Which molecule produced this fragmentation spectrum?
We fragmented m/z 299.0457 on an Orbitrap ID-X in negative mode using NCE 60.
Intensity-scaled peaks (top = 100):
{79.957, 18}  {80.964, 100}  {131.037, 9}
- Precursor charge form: [M-H]-
- Monoisotopic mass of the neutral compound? 300.0528
- Precursor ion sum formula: C10H11N4O5S-
- Formula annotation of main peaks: 131.037 C6H3N4-, 80.964 HO3S-, 79.957 O3S-
- What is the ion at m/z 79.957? O3S-
- Which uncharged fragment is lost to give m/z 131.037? C4H8O5S
- Characteristic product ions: 79.957 = SO3 radical anion
- Give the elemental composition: C10H12N4O5S
- Determine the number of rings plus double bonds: 7
- Which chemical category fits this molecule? Organoheterocyclic compounds / Indoles and derivatives
- List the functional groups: phenol; aniline nitrogen; sulfonic acid; urea; benzene ring
- What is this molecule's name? Carbazochrome sulfonic acid
- Identify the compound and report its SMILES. c12cc(O)c(N=NC(N)=O)cc1CC(S(=O)(=O)O)N2C
